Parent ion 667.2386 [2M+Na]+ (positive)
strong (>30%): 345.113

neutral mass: 322.1241
formula: C15H16F2N4O2
fragments: 345.113 C15H16F2N4NaO2+
instrument: Bruker timsTOF Pro 2
collision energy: 60 eV
ccs: 244.3
